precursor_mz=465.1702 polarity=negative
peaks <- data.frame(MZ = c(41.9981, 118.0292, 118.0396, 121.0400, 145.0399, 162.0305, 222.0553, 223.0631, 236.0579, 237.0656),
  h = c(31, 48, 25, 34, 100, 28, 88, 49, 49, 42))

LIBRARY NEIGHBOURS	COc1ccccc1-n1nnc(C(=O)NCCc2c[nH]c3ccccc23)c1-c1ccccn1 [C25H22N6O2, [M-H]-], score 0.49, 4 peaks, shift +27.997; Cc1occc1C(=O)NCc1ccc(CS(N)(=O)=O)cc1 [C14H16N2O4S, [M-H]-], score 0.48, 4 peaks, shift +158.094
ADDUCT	[M+Cl]-
NEUTRAL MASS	430.2005
FORMULA	C25H26N4O3
PRECURSOR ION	C25H26ClN4O3-
FRAGMENTS	223.0631 C12H7N4O-, 222.0553 C14H8NO2-, 162.0305 C7H4N3O2-, 118.0292 C7H4NO-, 41.9981 CNO-
SMILES	CCCCCOc1ccc(C2Nc3ccccc3C(=O)N2NC(=O)c2ccncc2)cc1
INSTRUMENT	Orbitrap ID-X
COLLISION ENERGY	NCE 60%
